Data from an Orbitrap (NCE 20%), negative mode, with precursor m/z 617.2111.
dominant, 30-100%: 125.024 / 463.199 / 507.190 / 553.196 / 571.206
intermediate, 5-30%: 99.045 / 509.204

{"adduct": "[M+HCOO]-", "candidate_formulas": "C29H42Cl2O5S (-0.2 ppm), C29H36ClF3O6 (-4.1 ppm), C26H36O14 (+4.2 ppm), C20H34F6N4O6S (+4.5 ppm); 305 CHNOPSFCl formulas within 5 ppm", "formula": "C26H36O14", "class": "Lipids and lipid-like molecules > Prenol lipids", "np_class": "Terpenoids; Triterpenoids; Quassinoids", "groups": "lactone, alcohol, glycoside", "smiles": "C=C1C(O)C2(O)OCC34C(CC5C(C)=CC(OC6OC(CO)C(O)C(O)C6O)C(O)C5(C)C23)OC(=O)C(O)C14O", "name": "Eurycomanol 2-O-"}
